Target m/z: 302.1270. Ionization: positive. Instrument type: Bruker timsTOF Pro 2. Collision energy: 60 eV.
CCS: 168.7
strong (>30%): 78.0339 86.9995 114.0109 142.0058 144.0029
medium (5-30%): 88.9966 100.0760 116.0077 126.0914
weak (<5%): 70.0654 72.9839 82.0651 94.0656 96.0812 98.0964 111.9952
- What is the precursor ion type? [M+H]+
- Suggest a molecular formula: C13H20ClN3O3
- Candidate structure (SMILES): Cn1cc(Cl)cc1C(=O)NCC(O)CN1CCOCC1
